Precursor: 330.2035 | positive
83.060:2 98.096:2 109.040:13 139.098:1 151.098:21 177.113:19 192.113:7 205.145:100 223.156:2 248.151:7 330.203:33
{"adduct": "[M+H]+", "formula": "C16H23N7O", "fragments": "248.151 C12H18N5O+; 205.145 C11H17N4+; 192.113 C10H14N3O+; 177.113 C9H13N4+; 151.098 C7H11N4+; 109.040 C5H5N2O+", "rdbe": "9", "groups": "amide, piperidine, pyrazole, pyrimidine", "smiles": "CN(C)c1cc(N2CCCC(NC(=O)c3ccnn3C)C2)ncn1", "name": "N-{1-[6-(DIMETHYLAMINO)PYRIMIDIN-4-YL]PIPERIDIN-3-YL}-1-METHYL-1H-PYRAZOLE-5-CARBOXAMIDE", "instrument": "Orbitrap ID-X", "collision_energy": "NCE 45"}
